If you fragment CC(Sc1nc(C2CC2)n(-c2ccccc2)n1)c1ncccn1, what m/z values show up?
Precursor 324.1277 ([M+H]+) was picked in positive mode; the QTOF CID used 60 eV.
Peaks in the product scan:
- m/z 65.039 intensiteit 175
- m/z 68.050 intensiteit 220
- m/z 77.039 intensiteit 625
- m/z 80.050 intensiteit 251
- m/z 81.045 intensiteit 245
- m/z 91.042 intensiteit 196
- m/z 91.054 intensiteit 426
- m/z 92.050 intensiteit 689
- m/z 93.057 intensiteit 325
- m/z 103.055 intensiteit 711
- m/z 104.053 intensiteit 220
- m/z 105.045 intensiteit 369
- m/z 107.061 intensiteit 999
- m/z 109.011 intensiteit 846
- m/z 117.058 intensiteit 207
- m/z 118.053 intensiteit 551
- m/z 124.022 intensiteit 327
- m/z 139.033 intensiteit 666
- m/z 151.033 intensiteit 293
- m/z 216.060 intensiteit 212
CCS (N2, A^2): 175.6
